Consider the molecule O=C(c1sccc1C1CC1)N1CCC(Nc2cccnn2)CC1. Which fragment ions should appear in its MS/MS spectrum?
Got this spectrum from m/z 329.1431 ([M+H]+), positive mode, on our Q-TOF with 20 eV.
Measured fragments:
Abundant [above 30% of base peak]: [329.144 [C17H21N4OS+],151.022 [C8H7OS+]]
Less abundant [5-30%]: [205.109 [C10H13N4O+],123.027 [C7H7S+]]
Low abundance [below 5%]: [246.071,234.096 [C13H16NOS+]]
